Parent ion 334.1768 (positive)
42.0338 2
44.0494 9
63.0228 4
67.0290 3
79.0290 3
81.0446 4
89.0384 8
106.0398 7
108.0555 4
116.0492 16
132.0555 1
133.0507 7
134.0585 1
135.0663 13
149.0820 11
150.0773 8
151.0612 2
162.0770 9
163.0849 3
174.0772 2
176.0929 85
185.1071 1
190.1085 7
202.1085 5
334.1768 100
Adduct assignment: [M+H]+. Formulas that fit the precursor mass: C10H23N9O2S (-0.1 ppm), C17H29ClFNS (+0.6 ppm), C18H19N7 (-2.0 ppm), C15H25F2N3OS (+2.7 ppm); 17 CHNOPSFCl formulas within 5 ppm. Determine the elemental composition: C18H19N7. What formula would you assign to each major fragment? 176.0929 C8H10N5+; 162.0770 C7H8N5+; 135.0663 C6H7N4+; 116.0492 C8H6N+; 44.0494 C2H6N+. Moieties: tertiary amine; nitrile; benzene ring; piperazine; imidazole; pyrimidine. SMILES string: Cn1cnc2ncnc(N3CCN(Cc4ccc(C#N)cc4)CC3)c21. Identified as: 4-{[4-(7-methyl-7H-purin-6-yl)piperazin-1-yl]methyl}benzonitrile. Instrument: Orbitrap ID-X, MSn scans merged into one pseudo-MS2. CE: stepped or merged NCE 20/40/45/60.
